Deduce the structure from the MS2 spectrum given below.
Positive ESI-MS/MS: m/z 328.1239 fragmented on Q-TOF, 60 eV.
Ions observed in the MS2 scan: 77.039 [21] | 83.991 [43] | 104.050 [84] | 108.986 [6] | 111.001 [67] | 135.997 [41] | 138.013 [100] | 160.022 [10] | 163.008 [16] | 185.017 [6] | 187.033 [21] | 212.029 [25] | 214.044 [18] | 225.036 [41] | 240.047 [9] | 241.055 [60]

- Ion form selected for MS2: [M+H]+
- Proposed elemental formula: C16H17N5OS
- Give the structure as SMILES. CON(C)C1CN(c2ncnc3c(-c4ccccc4)nsc23)C1
